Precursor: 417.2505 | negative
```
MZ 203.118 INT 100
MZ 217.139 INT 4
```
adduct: [M+HCOO]-
neutral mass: 372.2525
candidate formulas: C21H32N4O2 (-0.6 ppm), C18H36ClF3N2 (+1.0 ppm), C20H36O6 (+3.0 ppm), C14H29FN10O (+3.5 ppm), C24H36OS (+9.7 ppm); 24 CHNOPSFCl formulas within 10 ppm
formula: C21H32N4O2
precursor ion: C22H33N4O4-
groups: amide, tertiary amine, urea, benzene ring, piperidine
smiles: C1CN(C(=O)NCCC2CCN(C)CC2)CCC1NC(=O)c1ccccc1
name: 4-benzamido-N-[2-(1-methylpiperidin-4-yl)ethyl]piperidine-1-carboxamide
instrument: Bruker timsTOF Pro 2
collision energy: 40 eV
ccs: 205.8
